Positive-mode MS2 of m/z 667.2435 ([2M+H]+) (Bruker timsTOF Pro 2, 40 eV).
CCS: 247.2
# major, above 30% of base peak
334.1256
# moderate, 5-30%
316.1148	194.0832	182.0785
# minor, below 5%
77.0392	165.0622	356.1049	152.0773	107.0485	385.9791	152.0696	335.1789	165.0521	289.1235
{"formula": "C18H17F2NO3", "fragments": "316.1148 C18H16F2NO2+", "rdbe": "10", "smiles": "O=C(COc1ccccc1)N1CC(O)CC1c1ccc(F)c(F)c1", "name": "1-[2-(3,4-difluorophenyl)-4-hydroxypyrrolidin-1-yl]-2-phenoxyethan-1-one"}
